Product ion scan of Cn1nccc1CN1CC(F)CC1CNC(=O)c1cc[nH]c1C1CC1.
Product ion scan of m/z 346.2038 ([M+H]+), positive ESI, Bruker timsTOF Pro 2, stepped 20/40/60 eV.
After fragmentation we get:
| M/Z | RA |
| :--- | :--- |
| 346.2044 | 56 |
| 228.1136 | 17 |
| 213.1518 | 21 |
| 202.1346 | 17 |
| 200.1189 | 3 |
| 196.1252 | 6 |
| 134.0606 | 96 |
| 106.0657 | 100 |
| 105.0580 | 2 |
| 95.0609 | 32 |
| 79.0551 | 22 |
| 77.0394 | 11 |
